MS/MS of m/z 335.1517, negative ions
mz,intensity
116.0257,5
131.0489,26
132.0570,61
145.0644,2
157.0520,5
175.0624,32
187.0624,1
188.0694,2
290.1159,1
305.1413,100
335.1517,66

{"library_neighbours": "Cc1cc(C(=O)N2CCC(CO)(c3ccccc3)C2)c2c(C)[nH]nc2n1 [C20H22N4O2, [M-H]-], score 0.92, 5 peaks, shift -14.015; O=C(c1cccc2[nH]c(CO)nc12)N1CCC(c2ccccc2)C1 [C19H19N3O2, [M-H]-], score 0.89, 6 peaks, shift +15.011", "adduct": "[M-H]-", "candidate_formulas": "C19H20N4O2 (+1.0 ppm), C11H21F5N4O2 (+1.5 ppm), C13H22F2N4O4 (-5.8 ppm), C12H25N4O5P (+8.1 ppm), C11H21FN6O5 (+9.6 ppm); 45 CHNOPSFCl formulas within 10 ppm", "formula": "C19H20N4O2", "fragments": "305.1413 C18H17N4O-, 175.0624 C8H7N4O-, 157.0520 C8H5N4-, 132.0570 C7H6N3-, 131.0489 C9H7O-, 116.0257 C6H2N3-", "neutral_losses": "CH2O (formaldehyde) to 305.1413", "groups": "amide, alcohol, benzene ring, pyridine, pyrrolidine, imidazole", "smiles": "C1(CO)(c2ccccc2)CCN(C(=O)c2ccnc3[nH]c(C)nc23)C1", "instrument": "Bruker timsTOF Pro 2", "collision_energy": "20/40/60 eV combined", "ccs": "180.6"}
